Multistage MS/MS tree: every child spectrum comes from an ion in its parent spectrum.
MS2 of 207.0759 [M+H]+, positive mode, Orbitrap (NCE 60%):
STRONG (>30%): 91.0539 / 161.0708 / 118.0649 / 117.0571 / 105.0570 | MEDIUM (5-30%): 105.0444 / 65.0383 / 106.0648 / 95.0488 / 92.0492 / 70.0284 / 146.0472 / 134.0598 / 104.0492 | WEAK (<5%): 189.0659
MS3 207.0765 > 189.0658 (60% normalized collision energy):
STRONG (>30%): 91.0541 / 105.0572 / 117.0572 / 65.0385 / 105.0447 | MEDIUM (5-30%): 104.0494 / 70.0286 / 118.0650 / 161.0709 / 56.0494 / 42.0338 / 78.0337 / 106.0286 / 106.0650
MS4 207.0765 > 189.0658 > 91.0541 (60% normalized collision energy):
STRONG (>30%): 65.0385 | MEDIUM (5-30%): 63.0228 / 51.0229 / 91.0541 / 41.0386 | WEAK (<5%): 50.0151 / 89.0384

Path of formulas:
C10H11N2O3+ -(H2O)-> C10H9N2O2+
{"formula": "C10H10N2O3", "smiles": "O=C(O)c1cccc(N2CCNC2=O)c1"}
